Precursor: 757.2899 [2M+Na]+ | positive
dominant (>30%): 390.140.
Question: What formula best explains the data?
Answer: C18H20F3N3O2
Question: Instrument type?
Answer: Bruker timsTOF Pro 2
Question: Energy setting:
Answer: 40 eV
Question: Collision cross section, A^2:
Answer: 259.3
